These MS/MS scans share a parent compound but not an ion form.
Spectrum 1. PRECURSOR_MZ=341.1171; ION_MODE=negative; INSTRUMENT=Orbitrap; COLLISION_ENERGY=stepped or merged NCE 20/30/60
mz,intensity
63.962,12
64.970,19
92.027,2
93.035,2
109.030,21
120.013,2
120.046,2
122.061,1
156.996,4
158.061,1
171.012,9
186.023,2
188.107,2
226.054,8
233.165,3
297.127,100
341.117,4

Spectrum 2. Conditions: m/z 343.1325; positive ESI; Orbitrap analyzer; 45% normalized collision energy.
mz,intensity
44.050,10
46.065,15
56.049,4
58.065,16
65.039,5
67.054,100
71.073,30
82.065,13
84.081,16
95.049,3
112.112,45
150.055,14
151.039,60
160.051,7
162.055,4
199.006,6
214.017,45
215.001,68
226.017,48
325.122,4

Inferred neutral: 342.1244 from 341.1171 as [M-H]-; 342.1252 from 343.1325 as [M+H]+
Anyone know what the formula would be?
C15H22N2O5S
Which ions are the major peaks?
from the [M+H]+ precursor, 226.017 C9H8NO4S+, 215.001 C8H7O5S+, 214.017 C8H8NO4S+, 151.039 C8H7O3+, 67.054 C5H7+
What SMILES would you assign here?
N(C)(C)C1CC(CNS(=O)(=O)c2cc(OC)ccc2C(=O)O)C1
